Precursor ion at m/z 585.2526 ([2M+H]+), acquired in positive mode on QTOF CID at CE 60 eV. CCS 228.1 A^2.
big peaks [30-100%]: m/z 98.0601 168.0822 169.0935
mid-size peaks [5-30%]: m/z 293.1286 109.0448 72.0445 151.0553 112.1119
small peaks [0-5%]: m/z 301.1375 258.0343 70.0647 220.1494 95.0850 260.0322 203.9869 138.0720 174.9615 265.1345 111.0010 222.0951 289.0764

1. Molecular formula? C15H17FN2O3
2. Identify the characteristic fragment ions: 109.0448 = fluorobenzyl
3. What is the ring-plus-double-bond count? 8
4. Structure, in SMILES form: O=C(C1CCCC(=O)N1)N1CCOc2cccc(F)c2C1
5. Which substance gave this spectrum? (6R)-6-(6-fluoro-2,3,4,5-tetrahydro-1,4-benzoxazepine-4-carbonyl)piperidin-2-one
